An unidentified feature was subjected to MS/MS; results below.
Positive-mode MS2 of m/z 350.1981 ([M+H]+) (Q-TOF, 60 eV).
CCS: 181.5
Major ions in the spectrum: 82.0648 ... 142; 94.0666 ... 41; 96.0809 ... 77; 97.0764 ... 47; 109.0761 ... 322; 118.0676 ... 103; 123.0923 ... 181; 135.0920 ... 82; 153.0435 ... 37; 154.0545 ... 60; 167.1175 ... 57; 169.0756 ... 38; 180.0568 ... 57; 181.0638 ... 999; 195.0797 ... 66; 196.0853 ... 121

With [M+H]+ as the ion type, we get M = 350.1981 - 1.0073 = 349.1908.
There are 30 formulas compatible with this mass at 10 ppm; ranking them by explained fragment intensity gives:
C12H27N7O3S +3.5 ppm, 98%
C20H23N5O +1.6 ppm, 96%
C14H28ClN5O3 +7.9 ppm, 88%
C15H23F4N5 +5.3 ppm, 85%
Tie-break: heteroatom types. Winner C20H23N5O (+1.6 ppm, RDBE 12); runner-up C12H27N7O3S needs more element kinds.
The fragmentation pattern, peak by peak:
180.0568 C11H6N3+, loss of C9H18N2O
169.0756 C11H9N2+, loss of C9H15N3O
167.1175 C9H15N2O+, loss of C11H9N3
154.0545 C10H6N2+, loss of C10H18N3O
135.0920 C8H11N2+, loss of C12H13N3O
123.0923 C7H11N2+, loss of C13H13N3O
109.0761 C6H9N2+, loss of C14H15N3O
97.0764 C5H9N2+, loss of C15H15N3O
94.0666 C6H8N+, loss of C14H16N4O
Annotated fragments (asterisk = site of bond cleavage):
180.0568 *Nc1c(C#N)cnc2c(C)cccc12
169.0756 *c1c(C#N)cnc2c(C)cccc12
167.1175 *Cc1c(C)nn(CCOC)c1C
135.0920 *CCn1nc(C)c(C*)c1C
With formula C20H23N5O, the structure that explains the spectrum is COCCn1nc(C)c(CNc2c(C#N)cnc3c(C)cccc23)c1C.
